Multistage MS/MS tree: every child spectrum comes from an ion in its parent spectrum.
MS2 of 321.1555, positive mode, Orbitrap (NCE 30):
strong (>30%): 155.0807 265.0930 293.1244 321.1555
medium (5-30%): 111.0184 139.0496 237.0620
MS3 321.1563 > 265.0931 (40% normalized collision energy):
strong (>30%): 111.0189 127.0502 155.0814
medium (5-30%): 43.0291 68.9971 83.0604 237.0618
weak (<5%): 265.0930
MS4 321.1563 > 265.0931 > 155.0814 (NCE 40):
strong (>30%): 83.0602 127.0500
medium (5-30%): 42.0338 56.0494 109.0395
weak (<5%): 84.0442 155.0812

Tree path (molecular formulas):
C15H21N4O4+ -(C4H8)-> C11H13N4O4+ -(C4H2N2O2)-> C7H11N2O2+
Which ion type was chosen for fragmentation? [M+H]+
Suggest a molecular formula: C15H20N4O4
Candidate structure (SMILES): CCOC(=O)c1cnn(-c2nc(OCC)cc(OCC)n2)c1C
